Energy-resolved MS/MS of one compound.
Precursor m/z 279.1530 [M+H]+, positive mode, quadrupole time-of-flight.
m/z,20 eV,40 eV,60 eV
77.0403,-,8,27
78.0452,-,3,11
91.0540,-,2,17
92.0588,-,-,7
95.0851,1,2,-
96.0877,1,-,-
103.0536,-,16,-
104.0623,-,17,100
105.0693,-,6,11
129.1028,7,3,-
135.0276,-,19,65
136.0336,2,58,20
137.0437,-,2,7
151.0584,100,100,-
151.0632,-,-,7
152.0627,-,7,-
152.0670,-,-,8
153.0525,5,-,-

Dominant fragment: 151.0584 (C9H11S+) at low energy, 104.0623 (C8H8+) at high energy.
- What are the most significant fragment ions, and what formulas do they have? 151.0584 C9H11S+, 136.0336 C8H8S+, 135.0276 C8H7S+, 104.0623 C8H8+, 103.0536 C8H7+, 91.0540 C7H7+
- Determine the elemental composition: C15H22N2OS
- What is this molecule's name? 3-cyclopentyl-1-{1-[4-(methylsulfanyl)phenyl]ethyl}urea
- Structure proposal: CSc1ccc(C(C)NC(=O)NC2CCCC2)cc1
